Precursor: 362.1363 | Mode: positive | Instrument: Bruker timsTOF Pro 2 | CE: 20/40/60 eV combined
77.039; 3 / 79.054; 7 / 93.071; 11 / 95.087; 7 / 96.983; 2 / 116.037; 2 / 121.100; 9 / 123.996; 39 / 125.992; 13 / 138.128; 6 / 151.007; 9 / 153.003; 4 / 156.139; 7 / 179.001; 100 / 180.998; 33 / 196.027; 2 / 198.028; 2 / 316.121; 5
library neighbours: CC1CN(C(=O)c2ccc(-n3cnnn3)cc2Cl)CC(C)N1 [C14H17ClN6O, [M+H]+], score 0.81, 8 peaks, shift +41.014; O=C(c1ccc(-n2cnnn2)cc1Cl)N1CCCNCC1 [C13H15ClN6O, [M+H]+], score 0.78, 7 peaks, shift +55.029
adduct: [M+H]+
formula: C17H20ClN5O2
precursor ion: C17H21ClN5O2+
fragments: 123.996 C6H3ClN+, 121.100 C9H13+, 95.087 C7H11+, 93.071 C7H9+, 79.054 C6H7+
diagnostic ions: 77.039 = phenyl
smiles: O=C(NCC1CCC2(CCCC2)O1)c1ccc(-n2cnnn2)cc1Cl
